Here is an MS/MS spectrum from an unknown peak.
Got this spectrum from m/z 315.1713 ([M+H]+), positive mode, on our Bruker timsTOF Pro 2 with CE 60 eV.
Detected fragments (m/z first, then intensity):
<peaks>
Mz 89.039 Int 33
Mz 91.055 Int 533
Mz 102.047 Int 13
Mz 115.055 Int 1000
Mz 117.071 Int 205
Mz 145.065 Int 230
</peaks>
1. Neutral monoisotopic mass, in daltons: 314.1630
2. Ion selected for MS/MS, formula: C18H23N2O3+
3. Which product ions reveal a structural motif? 91.055 = benzyl/tropylium
4. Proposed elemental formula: C18H22N2O3
5. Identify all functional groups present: amide, benzene ring, pyrrolidine
6. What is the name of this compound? (3aR,7aR)-2-(3-cyclopropylbenzoyl)-octahydropyrano[3,4-c]pyrrole-7a-carboxamide
7. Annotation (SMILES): NC(=O)C12CCOCC1CN(C(=O)c1cccc(C3CC3)c1)C2
